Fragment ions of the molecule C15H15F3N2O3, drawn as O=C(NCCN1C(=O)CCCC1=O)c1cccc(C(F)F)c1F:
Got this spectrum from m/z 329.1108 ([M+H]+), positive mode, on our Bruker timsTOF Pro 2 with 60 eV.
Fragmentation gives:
95.030 | 9; 112.077 | 2 C6H10NO+; 125.020 | 9; 140.071 | 5 C7H10NO2+; 145.027 | 100 C7H4F3+; 173.022 | 95 C8H4F3O+
Collision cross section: 172.4
